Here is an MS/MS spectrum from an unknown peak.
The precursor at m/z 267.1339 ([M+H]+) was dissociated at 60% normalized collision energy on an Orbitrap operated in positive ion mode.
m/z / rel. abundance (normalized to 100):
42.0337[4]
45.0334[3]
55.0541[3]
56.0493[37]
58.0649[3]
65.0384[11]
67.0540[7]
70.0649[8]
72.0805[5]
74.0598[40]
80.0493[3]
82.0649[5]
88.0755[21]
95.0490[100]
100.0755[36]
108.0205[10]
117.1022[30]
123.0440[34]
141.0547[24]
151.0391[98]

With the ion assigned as [M+H]+, the free molecule has mass 267.1339 - 1.0073 = 266.1266.
Mass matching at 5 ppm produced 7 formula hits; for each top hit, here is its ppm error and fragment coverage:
C13H18N2O4 -0.1 ppm, 100%
C11H20F2N2OS +0.7 ppm, 70%
C7H19N6O3P +3.8 ppm, 91%
Best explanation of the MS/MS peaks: C13H18N2O4 (-0.1 ppm, RDBE 6).
Explaining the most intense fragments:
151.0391 C8H7O3+, loss of C5H12N2O
100.0755 C5H10NO+, loss of C8H9NO3
95.0490 C6H7O+, loss of C7H12N2O3
74.0598 C3H8NO+, loss of C10H11NO3
56.0493 C3H6N+, loss of C10H13NO4
Substructure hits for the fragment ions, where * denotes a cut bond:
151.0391 *C(=O)c1cc(OC)ccc1O
100.0755 *CC1CNCCO1
95.0490 *c1ccc(O)c(*)c1
74.0598 *CNCCO*
It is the C13H18N2O4 compound drawn as COc1ccc(O)c(C(=O)NCC2CNCCO2)c1.
